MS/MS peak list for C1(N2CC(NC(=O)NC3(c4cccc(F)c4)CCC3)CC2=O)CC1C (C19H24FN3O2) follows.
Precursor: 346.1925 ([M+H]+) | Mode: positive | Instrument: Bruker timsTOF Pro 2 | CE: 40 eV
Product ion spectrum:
68.050 : 11 [C4H6N+]; 70.066 : 3 [C4H8N+]; 84.045 : 18 [C4H6NO+]; 85.040 : 5 [C3H5N2O+]; 93.070 : 2; 96.045 : 31 [C5H6NO+]; 96.081 : 5 [C6H10N+]; 109.045 : 33 [C7H6F+]; 110.097 : 73 [C7H12N+]; 113.108 : 5 [C6H13N2+]; 121.045 : 13 [C8H6F+]; 129.070 : 6 [C10H9+]; 134.053 : 5 [C9H7F+]; 138.092 : 100 [C8H12NO+]; 147.060 : 5 [C10H8F+]; 149.077 : 54 [C10H10F+]
Collision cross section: 181.7
